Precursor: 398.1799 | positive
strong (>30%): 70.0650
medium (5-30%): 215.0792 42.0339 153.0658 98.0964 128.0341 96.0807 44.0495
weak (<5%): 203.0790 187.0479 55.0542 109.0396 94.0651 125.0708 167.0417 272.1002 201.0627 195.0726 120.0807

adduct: [M+H]+
neutral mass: 397.1726
candidate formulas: C18H22F3N5O2 (+0.2 ppm), C16H33ClN3O2PS (+1.7 ppm), C15H32ClN5OS2 (-2.7 ppm); 43 CHNOPSFCl formulas within 5 ppm
formula: C18H22F3N5O2
smiles: n12c(C(F)(F)F)nc(C3CCN(C)CC3)c1CN(C(=O)c1ncc(C)o1)CC2
instrument: Orbitrap ID-X
collision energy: NCE 60%
